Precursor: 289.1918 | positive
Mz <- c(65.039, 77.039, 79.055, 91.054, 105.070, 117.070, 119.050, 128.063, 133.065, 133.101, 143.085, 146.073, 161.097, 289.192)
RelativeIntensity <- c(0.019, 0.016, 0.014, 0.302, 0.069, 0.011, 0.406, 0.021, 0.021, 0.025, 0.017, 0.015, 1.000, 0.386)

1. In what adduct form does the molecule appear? [M+H]+
2. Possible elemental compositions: C10H24N8S (+0.2 ppm), C17H24N2O2 (+2.6 ppm), C16H29ClO2 (-3.8 ppm), C14H28N2O2S (-9.1 ppm); 11 CHNOPSFCl formulas within 10 ppm
3. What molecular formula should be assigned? C17H24N2O2
4. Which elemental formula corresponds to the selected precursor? C17H25N2O2+
5. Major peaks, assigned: 161.097 C11H13O+, 119.050 C8H7O+, 105.070 C8H9+, 91.054 C7H7+
6. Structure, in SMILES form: CC1(C)Cc2cccc(CN3CCCC(C(N)=O)C3)c2O1
7. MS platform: Bruker timsTOF Pro 2
8. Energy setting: 20/40/60 eV combined
9. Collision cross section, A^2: 167.8
